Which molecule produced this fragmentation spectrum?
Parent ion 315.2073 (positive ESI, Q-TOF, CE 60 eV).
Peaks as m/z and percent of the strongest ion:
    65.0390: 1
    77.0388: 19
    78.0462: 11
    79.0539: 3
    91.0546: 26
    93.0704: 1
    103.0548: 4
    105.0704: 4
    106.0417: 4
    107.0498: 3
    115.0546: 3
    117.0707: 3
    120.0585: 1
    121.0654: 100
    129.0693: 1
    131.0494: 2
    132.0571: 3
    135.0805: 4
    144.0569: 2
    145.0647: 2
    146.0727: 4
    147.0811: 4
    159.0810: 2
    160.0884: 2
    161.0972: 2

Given [M+H]+, one obtains M = 315.2073 - 1.0073 = 314.2000 Da.
The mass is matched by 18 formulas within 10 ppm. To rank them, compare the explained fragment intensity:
C19H26N2O2 +1.9 ppm, 99%
C12H23FN8O +6.8 ppm, 95%
C14H27ClN6 +4.6 ppm, 90%
C19H26N2O2 (+1.9 ppm, RDBE 8) gives the best fit to the product ions.
Fragment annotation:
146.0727 C10H10O+, loss of C9H17N2O
121.0654 C8H9O+, loss of C11H18N2O; methoxybenzyl
105.0704 C8H9+, loss of C11H18N2O2
103.0548 C8H7+, loss of C11H20N2O2
91.0546 C7H7+, loss of C12H20N2O2; benzyl/tropylium
78.0462 C6H6+, loss of C13H21N2O2
77.0388 C6H5+, loss of C13H22N2O2; phenyl
Substructure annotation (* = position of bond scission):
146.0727 *C(*)CCc1ccc(OC)cc1
121.0654 *Cc1ccc(OC)cc1
105.0704 *CCc1ccc(*)cc1
103.0548 *CCc1ccc(*)cc1
Result: 3-{4-[2-(4-methoxyphenyl)ethyl]piperidin-1-yl}-2,2-dimethyl-3-oxopropanenitrile | C19H26N2O2 | COc1ccc(CCC2CCN(C(=O)C(C)(C)C#N)CC2)cc1
